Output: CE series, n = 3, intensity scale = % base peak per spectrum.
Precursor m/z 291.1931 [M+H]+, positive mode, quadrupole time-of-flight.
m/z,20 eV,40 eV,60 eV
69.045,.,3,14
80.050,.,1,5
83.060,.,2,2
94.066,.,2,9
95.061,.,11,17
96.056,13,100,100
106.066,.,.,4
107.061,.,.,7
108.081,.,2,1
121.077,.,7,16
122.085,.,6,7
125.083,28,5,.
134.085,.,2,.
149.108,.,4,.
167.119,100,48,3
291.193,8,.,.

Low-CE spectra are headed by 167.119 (C9H15N2O+); high-CE spectra are headed by 96.056 (C4H6N3+).
Q: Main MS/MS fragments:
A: 167.119 C9H15N2O+, 125.083 C5H9N4+, 121.077 C7H9N2+, 96.056 C4H6N3+, 95.061 C5H7N2+, 69.045 C3H5N2+
Q: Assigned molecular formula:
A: C14H22N6O
Q: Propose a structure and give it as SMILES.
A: Cn1ncc(CNCC2CCCOC2c2ccnn2C)n1
